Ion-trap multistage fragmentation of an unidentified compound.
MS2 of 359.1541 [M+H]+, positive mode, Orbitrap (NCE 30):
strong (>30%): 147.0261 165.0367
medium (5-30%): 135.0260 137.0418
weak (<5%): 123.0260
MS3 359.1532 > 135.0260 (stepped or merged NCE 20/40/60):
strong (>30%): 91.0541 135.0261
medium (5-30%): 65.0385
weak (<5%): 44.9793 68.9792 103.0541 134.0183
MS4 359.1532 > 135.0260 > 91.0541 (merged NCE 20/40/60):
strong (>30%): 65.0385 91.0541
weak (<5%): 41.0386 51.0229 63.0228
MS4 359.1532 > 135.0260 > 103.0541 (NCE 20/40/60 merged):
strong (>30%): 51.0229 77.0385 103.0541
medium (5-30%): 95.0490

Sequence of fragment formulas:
C18H23N4O2S+ -(C10H16N4O2)-> C8H7S+ -(CS)-> C7H7+
C18H23N4O2S+ -(C10H16N4O2)-> C8H7S+ -(S)-> C8H7+
{"formula": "C18H22N4O2S", "smiles": "CCSc1ccccc1C(=O)N1CCC(n2cc(NC(C)=O)cn2)C1"}
